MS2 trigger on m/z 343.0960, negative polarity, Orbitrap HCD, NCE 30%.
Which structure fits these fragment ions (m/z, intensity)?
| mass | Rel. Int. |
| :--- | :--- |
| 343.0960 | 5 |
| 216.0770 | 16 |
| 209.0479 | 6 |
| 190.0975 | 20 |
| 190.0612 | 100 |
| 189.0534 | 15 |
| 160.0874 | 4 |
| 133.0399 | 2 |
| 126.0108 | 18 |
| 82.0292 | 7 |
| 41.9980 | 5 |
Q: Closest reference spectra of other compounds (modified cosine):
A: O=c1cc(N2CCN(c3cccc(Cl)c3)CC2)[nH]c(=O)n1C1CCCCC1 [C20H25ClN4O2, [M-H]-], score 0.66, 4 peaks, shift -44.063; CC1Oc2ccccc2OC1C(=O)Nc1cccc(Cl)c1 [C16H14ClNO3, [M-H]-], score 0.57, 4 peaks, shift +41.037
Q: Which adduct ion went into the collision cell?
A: [M-H]-
Q: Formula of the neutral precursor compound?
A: C17H17ClN4O2
Q: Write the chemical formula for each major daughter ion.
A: 216.0770 C11H10N3O2-, 209.0479 C10H10ClN2O-, 160.0874 C9H10N3-, 82.0292 C4H4NO-, 41.9980 CNO-
Q: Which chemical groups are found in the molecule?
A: amide, urea, benzene ring, pyridine, aryl chloride
Q: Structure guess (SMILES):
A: c1(CNC(=O)CN2CCN(c3cccc(Cl)c3)C2=O)cccnc1
